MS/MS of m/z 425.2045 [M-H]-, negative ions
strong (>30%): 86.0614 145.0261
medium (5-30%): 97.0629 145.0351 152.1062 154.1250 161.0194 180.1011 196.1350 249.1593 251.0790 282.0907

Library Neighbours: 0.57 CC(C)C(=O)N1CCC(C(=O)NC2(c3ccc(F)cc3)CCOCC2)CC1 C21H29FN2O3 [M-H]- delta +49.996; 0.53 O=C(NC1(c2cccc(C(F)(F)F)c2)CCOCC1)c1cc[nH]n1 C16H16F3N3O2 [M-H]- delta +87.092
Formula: C22H29F3N2O3
Fragments: 152.1062 C9H14NO-, 145.0261 C7H4F3-, 86.0614 C4H8NO-
Smiles: CC(C)C(=O)N1CCC(C(=O)NC2(c3cccc(C(F)(F)F)c3)CCOCC2)CC1
Instrument: Bruker timsTOF Pro 2
Collision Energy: 60 eV
Ccs: 202.8
